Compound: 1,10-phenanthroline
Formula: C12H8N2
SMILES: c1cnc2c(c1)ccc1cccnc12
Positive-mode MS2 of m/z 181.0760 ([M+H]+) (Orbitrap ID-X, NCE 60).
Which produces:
Big peaks, > 30 % at m/z 181.076.
Mid-size peaks, 5–30 % at m/z 154.065.
Small peaks, ≤ 5 % at m/z 127.054	155.061	179.061.
